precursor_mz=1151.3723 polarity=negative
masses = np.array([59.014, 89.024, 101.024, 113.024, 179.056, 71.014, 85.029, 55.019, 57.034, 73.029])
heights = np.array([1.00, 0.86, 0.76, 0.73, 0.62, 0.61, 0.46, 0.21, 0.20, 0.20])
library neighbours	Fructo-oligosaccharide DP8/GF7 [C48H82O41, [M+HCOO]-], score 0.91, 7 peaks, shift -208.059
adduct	[M-H]-
formula	C42H72O36
diagnostic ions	113.024 = hexuronic-acid or hexose ring fragment; 59.014 = acetate or sugar cross-ring ion
class	Organic oxygen compounds > Organooxygen compounds
smiles	OCC1OC(OC2(COC3(COC4(COC5(COC6(COC7(CO)OC(CO)C(O)C7O)OC(CO)C(O)C6O)OC(CO)C(O)C5O)OC(CO)C(O)C4O)OC(CO)C(O)C3O)OC(CO)C(O)C2O)C(O)C(O)C1O
name	1-Kestoheptaose
instrument	Orbitrap ID-X, MSn scans merged into one pseudo-MS2
collision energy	merged NCE 20/40/45/60
